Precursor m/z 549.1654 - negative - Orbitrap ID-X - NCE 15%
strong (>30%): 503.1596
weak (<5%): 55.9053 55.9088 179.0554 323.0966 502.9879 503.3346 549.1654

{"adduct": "[M+HCOO]-", "candidate_formulas": "C15H31F2N8O3PS2 (+1.1 ppm), C18H32O16 (-3.6 ppm), C17H31Cl2F5N4O3 (-4.2 ppm), C15H32F3N2O11P (-4.7 ppm); 210 CHNOPSFCl formulas within 5 ppm", "formula": "C18H32O16", "precursor_ion": "C19H33O18-", "smiles": "C1(CO)OC(OC2C(O)C(CO)OC2(CO)OC2OC(CO)C(O)C(O)C2O)C(O)C(O)C1O", "name": "Melezitose"}
